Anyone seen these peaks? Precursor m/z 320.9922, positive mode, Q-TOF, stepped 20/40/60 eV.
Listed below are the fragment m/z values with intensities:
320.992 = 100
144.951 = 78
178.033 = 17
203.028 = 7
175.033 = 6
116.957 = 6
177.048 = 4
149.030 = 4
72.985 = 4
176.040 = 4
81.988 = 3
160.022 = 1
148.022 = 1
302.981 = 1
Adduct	[M+H]+
Neutral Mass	319.9845
Precursor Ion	C14H10ClN2OS2+
Fragments	203.028 C10H7N2OS+; 175.033 C9H7N2S+; 144.951 C5H2ClOS+
Formula	C14H9ClN2OS2
Rdbe	11
Groups	amide; benzene ring; thiophene; thiazole; aryl chloride
Smiles	O=C(Nc1ccc(-c2nccs2)cc1)c1sccc1Cl
Name	3-chloro-N-[4-(1,3-thiazol-2-yl)phenyl]thiophene-2-carboxamide
